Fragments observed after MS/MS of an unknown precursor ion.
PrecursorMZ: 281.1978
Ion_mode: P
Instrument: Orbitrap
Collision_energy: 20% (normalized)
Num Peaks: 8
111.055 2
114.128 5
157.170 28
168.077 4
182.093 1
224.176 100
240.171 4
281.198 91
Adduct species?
[M+H]+
Give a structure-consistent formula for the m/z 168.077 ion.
C7H10N3O2+
What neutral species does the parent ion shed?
C2H3N (acetonitrile) to 240.171
Composition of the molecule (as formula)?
C14H24N4O2
Which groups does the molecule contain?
amide; tertiary amine; piperazine
Structure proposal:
Cc1nonc1CC(=O)N1CCN(C)CC1CC(C)C
Chemical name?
2-(4-methyl-1,2,5-oxadiazol-3-yl)-1-[4-methyl-2-(2-methylpropyl)piperazin-1-yl]ethan-1-one
